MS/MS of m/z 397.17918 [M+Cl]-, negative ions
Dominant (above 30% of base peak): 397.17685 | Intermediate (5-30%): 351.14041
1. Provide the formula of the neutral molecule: C21H30O5
2. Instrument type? Orbitrap ID-X
3. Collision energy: stepped or merged NCE 20/30/60
